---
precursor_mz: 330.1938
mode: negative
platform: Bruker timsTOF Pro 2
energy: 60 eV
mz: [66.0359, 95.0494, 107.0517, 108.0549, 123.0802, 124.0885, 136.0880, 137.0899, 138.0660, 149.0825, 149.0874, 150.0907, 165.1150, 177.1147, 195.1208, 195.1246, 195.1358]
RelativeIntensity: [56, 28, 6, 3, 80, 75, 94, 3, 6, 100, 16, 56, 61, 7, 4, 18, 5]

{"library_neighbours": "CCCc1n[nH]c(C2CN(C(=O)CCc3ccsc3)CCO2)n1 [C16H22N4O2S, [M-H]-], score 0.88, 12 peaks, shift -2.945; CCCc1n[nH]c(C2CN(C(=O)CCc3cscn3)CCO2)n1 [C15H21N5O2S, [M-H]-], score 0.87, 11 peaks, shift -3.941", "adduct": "[M-H]-", "neutral_mass": "331.2008", "formula": "C17H25N5O2", "name": "1-[2-(3-propyl-1H-1,2,4-triazol-5-yl)morpholin-4-yl]-3-(1H-pyrrol-1-yl)butan-1-one", "smiles": "CCCc1n[nH]c(C2CN(C(=O)CC(C)n3cccc3)CCO2)n1"}
